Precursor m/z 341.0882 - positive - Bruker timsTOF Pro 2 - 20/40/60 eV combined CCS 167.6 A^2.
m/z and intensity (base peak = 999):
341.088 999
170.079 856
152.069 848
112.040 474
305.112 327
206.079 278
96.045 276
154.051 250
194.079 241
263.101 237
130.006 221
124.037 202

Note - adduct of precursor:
[M+H]+
Elemental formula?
C13H16ClF3N2O3
Proposed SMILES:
FC(F)(F)C1(O)CCCN(C(=O)CCc2c(C)noc2Cl)C1
Structure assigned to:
3-(5-chloro-3-methyl-1,2-oxazol-4-yl)-1-[3-hydroxy-3-(trifluoromethyl)piperidin-1-yl]propan-1-one
